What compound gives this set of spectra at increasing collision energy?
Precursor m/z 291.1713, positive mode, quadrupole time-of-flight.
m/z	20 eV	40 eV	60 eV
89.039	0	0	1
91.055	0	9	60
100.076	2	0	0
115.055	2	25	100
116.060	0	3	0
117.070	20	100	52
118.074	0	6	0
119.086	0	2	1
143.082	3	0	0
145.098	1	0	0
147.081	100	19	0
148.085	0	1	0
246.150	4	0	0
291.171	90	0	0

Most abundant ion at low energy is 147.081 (C10H11O+); at high energy it is 115.055 (C9H7+).
1. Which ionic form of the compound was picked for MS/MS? [M+H]+
2. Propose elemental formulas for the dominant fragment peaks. 147.081 C10H11O+, 117.070 C9H9+, 115.055 C9H7+, 91.055 C7H7+
3. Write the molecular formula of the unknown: C16H22N2O3
4. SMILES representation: CC1CN(Cc2cccc3c2CCOC3)CC(C(N)=O)O1
